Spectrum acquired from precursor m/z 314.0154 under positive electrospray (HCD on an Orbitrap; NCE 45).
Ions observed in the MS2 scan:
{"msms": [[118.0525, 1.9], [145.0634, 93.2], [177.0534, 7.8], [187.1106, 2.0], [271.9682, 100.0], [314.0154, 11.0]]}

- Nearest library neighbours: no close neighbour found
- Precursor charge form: [M+H]+
- What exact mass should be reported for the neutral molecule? 313.0076
- What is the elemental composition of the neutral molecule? C11H12IN3
- Structure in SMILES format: c1cc(I)cc2c(NC(C)C)ncnc12
